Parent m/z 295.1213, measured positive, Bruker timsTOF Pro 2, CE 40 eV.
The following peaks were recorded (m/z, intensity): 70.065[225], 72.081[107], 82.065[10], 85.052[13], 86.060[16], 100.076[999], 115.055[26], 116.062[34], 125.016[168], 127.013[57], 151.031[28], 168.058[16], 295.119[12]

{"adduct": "[M+H]+", "formula": "C15H19ClN2O2", "name": "2-[3-(4-chlorophenyl)azetidine-1-carbonyl]-4-methylmorpholine", "smiles": "CN1CCOC(C(=O)N2CC(c3ccc(Cl)cc3)C2)C1"}
